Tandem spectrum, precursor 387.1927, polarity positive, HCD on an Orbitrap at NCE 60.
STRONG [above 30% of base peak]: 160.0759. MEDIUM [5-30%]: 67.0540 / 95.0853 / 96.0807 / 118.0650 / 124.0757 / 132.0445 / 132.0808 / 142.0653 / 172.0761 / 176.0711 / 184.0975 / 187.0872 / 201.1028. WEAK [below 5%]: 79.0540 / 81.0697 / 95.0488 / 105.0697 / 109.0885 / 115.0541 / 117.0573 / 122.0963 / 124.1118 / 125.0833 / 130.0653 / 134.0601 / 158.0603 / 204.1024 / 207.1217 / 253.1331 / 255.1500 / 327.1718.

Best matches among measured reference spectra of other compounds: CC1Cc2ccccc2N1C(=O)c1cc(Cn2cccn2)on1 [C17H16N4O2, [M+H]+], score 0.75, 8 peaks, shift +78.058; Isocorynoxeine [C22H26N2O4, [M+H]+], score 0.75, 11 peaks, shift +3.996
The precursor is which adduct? [M+NH4]+
Formula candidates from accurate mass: C14H20F5N5O (+0.2 ppm), C16H26F3NO3S (+0.9 ppm), C21H23NO5 (+3.4 ppm), C12H25F5N3O2P (-4.3 ppm), C13H25ClF5N3O (-4.8 ppm); 30 CHNOPSFCl formulas within 5 ppm
So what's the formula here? C21H23NO5
Note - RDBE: 11
What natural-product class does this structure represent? Alkaloids > Tyrosine alkaloids > Isoquinoline alkaloids
SMILES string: COc1cc2c(cc1O)C1(OC)Cc3ccc4c(c3C1N(C)CC2)OCO4
Name: Fumaritridine
What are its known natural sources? Fumaria rostellata
